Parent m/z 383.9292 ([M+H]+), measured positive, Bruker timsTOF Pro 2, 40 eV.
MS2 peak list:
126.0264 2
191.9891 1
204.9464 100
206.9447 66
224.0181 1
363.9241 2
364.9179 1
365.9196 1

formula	C10H8BrF2N3O2S2
smiles	c1nc(NCc2cc(F)c(F)cc2Br)sc1S(N)(=O)=O
